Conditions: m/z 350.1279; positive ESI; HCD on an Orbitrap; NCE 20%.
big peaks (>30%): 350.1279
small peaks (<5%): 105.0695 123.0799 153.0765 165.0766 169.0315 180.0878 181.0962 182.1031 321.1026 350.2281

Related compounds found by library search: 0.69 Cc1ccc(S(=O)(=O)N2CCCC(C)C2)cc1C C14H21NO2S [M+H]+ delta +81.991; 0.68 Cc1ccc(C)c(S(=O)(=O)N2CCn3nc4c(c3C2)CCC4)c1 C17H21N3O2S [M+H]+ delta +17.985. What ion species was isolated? [M+H]+. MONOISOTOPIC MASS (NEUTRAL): 349.1209. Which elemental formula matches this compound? C15H19N5O3S. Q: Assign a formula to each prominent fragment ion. 180.0878 C7H10N5O+, 169.0315 C8H9O2S+. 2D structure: Cc1ccc(S(=O)(=O)NCc2nnc3n2CCN(C)C3=O)c(C)c1.
